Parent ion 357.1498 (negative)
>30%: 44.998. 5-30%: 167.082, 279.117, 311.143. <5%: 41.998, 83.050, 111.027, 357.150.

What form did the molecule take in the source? [M+HCOO]-. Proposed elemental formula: C15H24N2O3S. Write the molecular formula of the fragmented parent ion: C16H25N2O5S-. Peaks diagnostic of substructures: 41.998 = cyanate. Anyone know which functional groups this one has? amide; methoxy; thioether. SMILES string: O=C(CCc1c(C)noc1C)NCC1(OC)CCSCC1. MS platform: Orbitrap ID-X, MSn scans merged into one pseudo-MS2. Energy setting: NCE 15/20/40/60 merged.
